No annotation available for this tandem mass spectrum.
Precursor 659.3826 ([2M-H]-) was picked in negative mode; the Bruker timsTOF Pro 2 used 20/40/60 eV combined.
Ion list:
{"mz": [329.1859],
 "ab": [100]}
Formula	C19H26N2O3
Name	N-[2-(4-cyclobutylazepan-1-yl)-2-oxoethyl]-4-hydroxybenzamide
Smiles	O=C(NCC(=O)N1CCCC(C2CCC2)CC1)c1ccc(O)cc1
